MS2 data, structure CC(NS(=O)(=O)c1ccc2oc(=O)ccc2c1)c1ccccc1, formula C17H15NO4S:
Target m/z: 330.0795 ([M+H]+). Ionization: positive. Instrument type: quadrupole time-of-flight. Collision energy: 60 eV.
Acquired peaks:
over 30%	89.0388 [C7H5+]; 90.0461 [C7H6+]; 91.0543 [C7H7+]; 102.0463 [C8H6+]; 117.0332 [C8H5O+]; 118.0416 [C8H6O+]; 146.0365 [C9H6O2+]
5 to 30%	77.0386 [C6H5+]; 105.0696 [C8H9+]; 107.0497; 117.0576; 145.0289 [C9H5O2+]
CCS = 172.1
